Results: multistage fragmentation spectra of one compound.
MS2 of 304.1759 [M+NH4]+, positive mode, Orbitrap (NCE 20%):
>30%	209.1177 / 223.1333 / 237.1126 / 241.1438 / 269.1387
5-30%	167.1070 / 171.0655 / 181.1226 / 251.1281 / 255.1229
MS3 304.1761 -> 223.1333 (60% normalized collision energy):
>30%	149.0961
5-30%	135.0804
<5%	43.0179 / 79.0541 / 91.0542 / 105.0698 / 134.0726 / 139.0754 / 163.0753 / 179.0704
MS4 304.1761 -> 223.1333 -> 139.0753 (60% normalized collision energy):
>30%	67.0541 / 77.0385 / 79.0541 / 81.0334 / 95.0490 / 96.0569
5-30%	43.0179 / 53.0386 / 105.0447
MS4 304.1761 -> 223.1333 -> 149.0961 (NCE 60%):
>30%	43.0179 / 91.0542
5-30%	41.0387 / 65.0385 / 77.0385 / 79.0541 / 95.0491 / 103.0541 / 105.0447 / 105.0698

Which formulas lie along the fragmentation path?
C14H26NO6+ -(CH7NO3)-> C13H19O3+ -(C5H8O)-> C8H11O2+
C14H26NO6+ -(CH7NO3)-> C13H19O3+ -(C3H6O2)-> C10H13O+
formula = C14H22O6
smiles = CCC(C)(C(=O)CC1C(=O)OC(C)(O)C1C)C(=O)OC
name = methyl 2-ethyl-4-[(3R,4R,5S)-5-hydroxy-4,5-dimethyl-2-oxooxolan-3-yl]-2-methyl-3-oxobutanoate
main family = Pleosporaceae
